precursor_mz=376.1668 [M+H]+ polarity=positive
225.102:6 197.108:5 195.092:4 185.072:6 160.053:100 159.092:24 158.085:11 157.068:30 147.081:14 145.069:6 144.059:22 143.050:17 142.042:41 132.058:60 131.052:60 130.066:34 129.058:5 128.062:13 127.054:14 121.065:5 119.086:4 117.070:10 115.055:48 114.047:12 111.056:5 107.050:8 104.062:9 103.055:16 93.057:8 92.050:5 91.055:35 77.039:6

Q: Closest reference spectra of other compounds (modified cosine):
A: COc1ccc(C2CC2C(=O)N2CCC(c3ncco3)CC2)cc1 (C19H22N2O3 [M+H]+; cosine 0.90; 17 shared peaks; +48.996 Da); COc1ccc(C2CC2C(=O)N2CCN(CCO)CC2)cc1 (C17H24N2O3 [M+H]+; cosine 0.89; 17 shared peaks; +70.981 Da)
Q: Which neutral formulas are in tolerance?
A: C22H21N3O3 (+3.3 ppm), C11H27ClFN7O2S (-6.5 ppm), C16H26ClN3O5 (+9.1 ppm); 82 CHNOPSFCl formulas within 10 ppm
Q: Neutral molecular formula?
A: C22H21N3O3
Q: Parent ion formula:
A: C22H22N3O3+
Q: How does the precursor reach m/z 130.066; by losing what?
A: C13H14N2O3
Q: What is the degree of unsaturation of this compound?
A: 14
Q: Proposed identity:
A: rac-(1R,2R)-2-(4-methoxyphenyl)-N-{4-[(4-methylpyrimidin-2-yl)oxy]phenyl}cyclopropane-1-carboxamide
Q: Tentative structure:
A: c1(Oc2ccc(NC(=O)C3CC3c3ccc(OC)cc3)cc2)nccc(C)n1
Q: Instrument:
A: Bruker timsTOF Pro 2
Q: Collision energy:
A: 60 eV
Q: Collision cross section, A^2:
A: 211.0
